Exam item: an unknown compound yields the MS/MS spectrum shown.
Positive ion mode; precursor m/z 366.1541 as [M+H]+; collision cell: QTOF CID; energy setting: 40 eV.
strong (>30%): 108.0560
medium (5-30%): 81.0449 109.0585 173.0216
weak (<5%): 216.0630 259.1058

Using [M+H]+, the arithmetic 366.1541 - 1.0073 gives 365.1468 Da for M.
Formula: C17H18F3N5O, +1.3 ppm, RDBE 10 (one of 71 candidates at 10 ppm).
Major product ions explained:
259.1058 C12H14F3N2O+, loss of C5H5N3
173.0216 C8H4F3O+, loss of C9H15N5
108.0560 C5H6N3+, loss of C12H13F3N2O
81.0449 C4H5N2+, loss of C13H14F3N3O
Interpreted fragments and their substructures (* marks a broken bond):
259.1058 *N1CCN(C(=O)c2cccc(C(F)(F)F)c2)CC1
173.0216 *C(=O)c1cccc(C(F)(F)F)c1
108.0560 *Cc1cnc(N)cn1
Verdict: n1cc(N)ncc1CN1CCN(C(=O)c2cccc(C(F)(F)F)c2)CC1 (formula C17H18F3N5O).
